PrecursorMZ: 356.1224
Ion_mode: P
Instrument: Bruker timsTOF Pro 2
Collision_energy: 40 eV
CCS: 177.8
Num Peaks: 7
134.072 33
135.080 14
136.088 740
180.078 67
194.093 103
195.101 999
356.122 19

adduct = [M+H]+
formula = C16H16F3N3O3
smiles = COC(=O)C1CCn2c(COc3cccc(C(F)(F)F)c3)nnc2C1
name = methyl 3-{[3-(trifluoromethyl)phenoxy]methyl}-5H,6H,7H,8H-[1,2,4]triazolo[4,3-a]pyridine-7-carboxylate
